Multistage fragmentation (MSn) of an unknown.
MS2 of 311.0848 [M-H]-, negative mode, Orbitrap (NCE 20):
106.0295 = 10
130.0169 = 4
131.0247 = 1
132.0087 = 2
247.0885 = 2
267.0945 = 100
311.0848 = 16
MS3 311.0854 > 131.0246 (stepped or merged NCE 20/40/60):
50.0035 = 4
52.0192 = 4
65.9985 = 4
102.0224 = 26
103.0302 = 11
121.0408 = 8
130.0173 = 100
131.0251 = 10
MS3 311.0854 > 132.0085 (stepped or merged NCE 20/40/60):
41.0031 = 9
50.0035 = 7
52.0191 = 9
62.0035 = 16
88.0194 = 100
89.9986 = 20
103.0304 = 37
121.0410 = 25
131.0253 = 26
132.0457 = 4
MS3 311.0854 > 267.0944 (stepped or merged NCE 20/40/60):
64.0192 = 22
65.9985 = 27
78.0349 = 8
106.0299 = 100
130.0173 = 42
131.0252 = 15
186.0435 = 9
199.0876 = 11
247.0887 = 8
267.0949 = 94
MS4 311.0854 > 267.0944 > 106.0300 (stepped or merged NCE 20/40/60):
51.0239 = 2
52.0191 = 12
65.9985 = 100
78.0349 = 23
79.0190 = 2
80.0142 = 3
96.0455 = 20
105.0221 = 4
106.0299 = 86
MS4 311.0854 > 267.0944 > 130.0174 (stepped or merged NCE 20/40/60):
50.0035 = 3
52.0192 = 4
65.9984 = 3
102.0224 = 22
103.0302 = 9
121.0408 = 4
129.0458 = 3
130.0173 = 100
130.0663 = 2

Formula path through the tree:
C14H13F2N2O4- -(C7H10F2O3)-> C7H3N2O-
C14H13F2N2O4- -(C7H11F2NO2)-> C7H2NO2-
C14H13F2N2O4- -(CO2)-> C13H13F2N2O2- -(C7H9F2NO)-> C6H4NO-
C14H13F2N2O4- -(CO2)-> C13H13F2N2O2- -(C6H11F2O)-> C7H2N2O-
Formula: C14H14F2N2O4
Smiles: C=CCC(C)(NC(=O)c1cc2occ(C(=O)O)c2[nH]1)C(F)F
